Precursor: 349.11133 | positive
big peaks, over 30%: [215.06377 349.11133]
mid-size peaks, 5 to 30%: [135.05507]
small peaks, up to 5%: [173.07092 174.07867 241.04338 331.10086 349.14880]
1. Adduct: [M+H]+
2. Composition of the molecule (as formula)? C19H16N4OS
3. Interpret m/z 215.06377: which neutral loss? C7H6N2O
4. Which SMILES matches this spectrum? Cc1ccnc(NC(=O)c2sc3nc(-c4ccccc4)cn3c2C)c1
5. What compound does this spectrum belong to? SDCCGSBI-0133601.P001
6. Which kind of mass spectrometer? Orbitrap ID-X
7. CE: NCE 20%
